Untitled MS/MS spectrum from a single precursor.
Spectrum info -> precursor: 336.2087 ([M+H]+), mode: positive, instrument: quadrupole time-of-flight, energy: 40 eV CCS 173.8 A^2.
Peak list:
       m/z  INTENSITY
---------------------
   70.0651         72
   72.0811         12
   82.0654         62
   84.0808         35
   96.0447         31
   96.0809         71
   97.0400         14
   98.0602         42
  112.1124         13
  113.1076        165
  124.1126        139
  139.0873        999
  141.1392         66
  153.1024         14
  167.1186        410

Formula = C18H26FN3O2
Smiles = CC(CNC(=O)N1CCC(N2CCCC2)C1)Oc1ccccc1F
Name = N-[2-(2-fluorophenoxy)propyl]-[1,3'-bipyrrolidine]-1'-carboxamide
